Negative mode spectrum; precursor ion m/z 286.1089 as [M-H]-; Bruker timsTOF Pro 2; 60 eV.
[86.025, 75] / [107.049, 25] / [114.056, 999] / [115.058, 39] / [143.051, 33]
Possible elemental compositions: C16H17NO4 (+1.5 ppm), C10H23Cl2N3O2 (-1.9 ppm), C10H18N5O3P (+5.1 ppm), C7H22N5O3PS (-6.7 ppm), C8H22ClN5O2S (-7.3 ppm); 31 CHNOPSFCl formulas within 10 ppm. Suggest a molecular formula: C16H17NO4. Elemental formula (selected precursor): C16H16NO4-. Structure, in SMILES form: Cc1ccc2c(CC(=O)N3CCCC3C(=O)O)coc2c1.
